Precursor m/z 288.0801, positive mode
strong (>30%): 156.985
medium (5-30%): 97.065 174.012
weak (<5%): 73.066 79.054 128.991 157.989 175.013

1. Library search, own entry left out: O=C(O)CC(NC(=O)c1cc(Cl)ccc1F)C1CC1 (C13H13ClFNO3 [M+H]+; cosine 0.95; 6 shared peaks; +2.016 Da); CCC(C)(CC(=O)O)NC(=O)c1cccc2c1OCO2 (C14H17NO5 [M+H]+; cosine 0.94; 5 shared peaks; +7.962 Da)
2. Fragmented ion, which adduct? [M+H]+
3. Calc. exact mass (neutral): 287.0724
4. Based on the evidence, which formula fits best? C13H15ClFNO3
5. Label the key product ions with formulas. 174.012 C7H6ClFNO+; 156.985 C7H3ClFO+; 97.065 C6H9O+
6. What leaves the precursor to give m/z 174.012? C6H10O2
7. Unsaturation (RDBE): 6
8. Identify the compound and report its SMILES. CCC(C)(CC(=O)O)NC(=O)c1ccc(Cl)cc1F
9. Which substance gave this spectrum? 3-[(4-chloro-2-fluorophenyl)formamido]-3-methylpentanoic acid
10. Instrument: Bruker timsTOF Pro 2
11. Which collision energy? 40 eV
12. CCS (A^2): 160.0
